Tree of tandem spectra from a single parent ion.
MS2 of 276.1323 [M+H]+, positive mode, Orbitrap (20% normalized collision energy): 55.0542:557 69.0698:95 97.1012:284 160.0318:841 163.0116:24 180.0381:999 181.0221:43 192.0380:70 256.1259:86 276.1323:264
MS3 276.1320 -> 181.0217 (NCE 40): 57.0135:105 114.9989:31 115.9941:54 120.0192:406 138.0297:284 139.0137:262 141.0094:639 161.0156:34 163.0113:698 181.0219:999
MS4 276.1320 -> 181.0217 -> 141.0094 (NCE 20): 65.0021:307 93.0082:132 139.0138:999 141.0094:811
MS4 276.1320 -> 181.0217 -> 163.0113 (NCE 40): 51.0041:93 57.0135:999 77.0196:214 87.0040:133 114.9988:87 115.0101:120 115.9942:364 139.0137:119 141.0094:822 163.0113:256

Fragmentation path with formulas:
C12H17F3N3O+ -(C4H14FN)-> C8H3F2N2O+ -(F2H2)-> C8HN2O+
C12H17F3N3O+ -(C4H14FN)-> C8H3F2N2O+ -(H2O)-> C8HF2N2+
Composition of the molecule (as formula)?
C12H16F3N3O
Any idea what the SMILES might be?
C1C(NC(=O)c2[nH]ncc2C(F)(F)F)CC1C(C)C
